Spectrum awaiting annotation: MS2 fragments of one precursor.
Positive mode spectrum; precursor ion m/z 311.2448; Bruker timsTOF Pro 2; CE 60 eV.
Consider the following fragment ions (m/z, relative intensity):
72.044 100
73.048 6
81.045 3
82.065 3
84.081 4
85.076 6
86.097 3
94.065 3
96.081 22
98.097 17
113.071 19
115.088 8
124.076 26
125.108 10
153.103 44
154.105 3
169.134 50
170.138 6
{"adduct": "[M+H]+", "formula": "C16H30N4O2", "smiles": "CN(C)C(=O)N1CCN(CC(=O)N2CCCCC2)C(C)(C)C1", "name": "N,N,3,3-tetramethyl-4-[2-oxo-2-(piperidin-1-yl)ethyl]piperazine-1-carboxamide"}
